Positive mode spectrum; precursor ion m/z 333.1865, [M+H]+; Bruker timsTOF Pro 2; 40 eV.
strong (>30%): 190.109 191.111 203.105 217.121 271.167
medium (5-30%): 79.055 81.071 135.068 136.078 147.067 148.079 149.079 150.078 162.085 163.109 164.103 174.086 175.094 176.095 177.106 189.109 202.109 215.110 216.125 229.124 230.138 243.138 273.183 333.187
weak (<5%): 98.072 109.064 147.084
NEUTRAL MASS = 332.1783
FORMULA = C16H24N6S
FRAGMENTS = 271.167 C14H19N6+; 217.121 C10H13N6+; 203.105 C9H11N6+
SMILES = CCSC1CCCCN(c2cc(-n3nc(C)cc3N)ncn2)C1
